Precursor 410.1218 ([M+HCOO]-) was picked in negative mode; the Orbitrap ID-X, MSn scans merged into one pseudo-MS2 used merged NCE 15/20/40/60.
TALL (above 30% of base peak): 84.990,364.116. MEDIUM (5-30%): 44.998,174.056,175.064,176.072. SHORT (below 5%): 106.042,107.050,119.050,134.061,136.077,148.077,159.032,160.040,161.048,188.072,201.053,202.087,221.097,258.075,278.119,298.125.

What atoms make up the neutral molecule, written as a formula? C19H18F3NO3. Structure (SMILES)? c1(OC(F)(F)F)ccccc1C1CC1C(=O)N(C)Cc1cccc(O)c1.
